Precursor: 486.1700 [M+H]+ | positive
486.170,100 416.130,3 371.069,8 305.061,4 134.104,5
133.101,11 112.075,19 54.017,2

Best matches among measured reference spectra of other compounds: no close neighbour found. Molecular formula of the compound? C24H25ClFN5O3. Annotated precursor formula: C24H26ClFN5O3+. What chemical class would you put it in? Organoheterocyclic compounds > Diazanaphthalenes > Benzodiazines. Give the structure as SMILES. CN(C)CC=CC(=O)Nc1cc2c(Nc3ccc(F)c(Cl)c3)ncnc2cc1OC1CCOC1. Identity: Afatinib. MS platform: Orbitrap ID-X. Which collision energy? NCE 20.
